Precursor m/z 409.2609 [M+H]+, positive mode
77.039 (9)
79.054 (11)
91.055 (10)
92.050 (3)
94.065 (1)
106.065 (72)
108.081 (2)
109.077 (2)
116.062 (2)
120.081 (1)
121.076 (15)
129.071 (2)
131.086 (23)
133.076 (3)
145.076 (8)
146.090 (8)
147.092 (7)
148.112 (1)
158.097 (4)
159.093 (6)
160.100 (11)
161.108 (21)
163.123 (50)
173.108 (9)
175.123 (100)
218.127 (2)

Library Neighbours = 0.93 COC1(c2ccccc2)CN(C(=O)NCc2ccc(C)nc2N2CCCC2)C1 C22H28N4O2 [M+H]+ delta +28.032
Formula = C24H32N4O2
Smiles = c1cc(CNC(=O)N2CCOC(CCc3ccccc3)C2)c(N2CCCC2)nc1C
Name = N-{[6-methyl-2-(pyrrolidin-1-yl)pyridin-3-yl]methyl}-2-(2-phenylethyl)morpholine-4-carboxamide
Instrument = Bruker timsTOF Pro 2
Collision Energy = 60 eV
Ccs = 201.1
